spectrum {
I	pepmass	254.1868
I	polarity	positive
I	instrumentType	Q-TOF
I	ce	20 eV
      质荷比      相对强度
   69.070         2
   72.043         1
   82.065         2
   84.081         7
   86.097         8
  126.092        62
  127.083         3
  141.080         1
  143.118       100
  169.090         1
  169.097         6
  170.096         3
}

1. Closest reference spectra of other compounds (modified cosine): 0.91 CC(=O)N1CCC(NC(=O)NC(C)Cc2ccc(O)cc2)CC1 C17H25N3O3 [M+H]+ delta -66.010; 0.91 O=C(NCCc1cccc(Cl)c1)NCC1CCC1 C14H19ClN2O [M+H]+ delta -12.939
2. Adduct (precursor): [M+H]+
3. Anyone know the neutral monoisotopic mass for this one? 253.1790
4. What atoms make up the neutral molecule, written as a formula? C13H23N3O2
5. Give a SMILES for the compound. CC(=O)N1CCC(NC(=O)NC2CCCC2)CC1
